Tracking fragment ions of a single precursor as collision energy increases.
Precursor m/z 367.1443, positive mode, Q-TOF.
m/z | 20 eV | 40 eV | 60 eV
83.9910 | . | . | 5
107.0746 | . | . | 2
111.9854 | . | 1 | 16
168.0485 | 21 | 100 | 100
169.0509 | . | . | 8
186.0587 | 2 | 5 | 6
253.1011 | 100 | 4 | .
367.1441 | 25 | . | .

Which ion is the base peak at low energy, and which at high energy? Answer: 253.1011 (C12H17N2O2S+) and 168.0485 (C8H10NOS+), respectively.
{"adduct": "[M+H]+", "fragments": "253.1011 C12H17N2O2S+; 168.0485 C8H10NOS+; 111.9854 C4H2NOS+", "formula": "C16H22N4O4S", "smiles": "COCc1nc(C2COCCN2C(=O)c2csc(C(C)(C)C)n2)no1"}
